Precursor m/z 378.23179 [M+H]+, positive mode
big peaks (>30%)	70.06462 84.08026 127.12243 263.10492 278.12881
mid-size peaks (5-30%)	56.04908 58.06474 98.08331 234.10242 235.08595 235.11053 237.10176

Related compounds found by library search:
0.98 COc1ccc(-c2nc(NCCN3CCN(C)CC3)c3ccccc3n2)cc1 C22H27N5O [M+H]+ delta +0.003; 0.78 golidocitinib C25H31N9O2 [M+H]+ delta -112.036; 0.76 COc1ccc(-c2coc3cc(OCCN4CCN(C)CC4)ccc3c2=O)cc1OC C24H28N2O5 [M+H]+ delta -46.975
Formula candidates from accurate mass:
C17H33FN3O3P (+0.4 ppm), C19H31N5OS (-1.1 ppm), C13H30F3N5O4 (-1.3 ppm), C20H32N3O2P (+3.4 ppm), C16H32FN5O2S (-4.1 ppm); 16 CHNOPSFCl formulas within 5 ppm
Which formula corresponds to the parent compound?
C19H31N5OS
Main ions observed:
127.12243 C7H15N2+; 84.08026 C5H10N+; 70.06462 C4H8N+
Substructure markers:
84.08026 = tetrahydropyridinium (piperidine type)
Structure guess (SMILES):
Cc1nnc(N2CCC(OCC#CCN3CCN(C(C)C)CC3)CC2)s1
Instrument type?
Orbitrap ID-X
Collision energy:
NCE 60
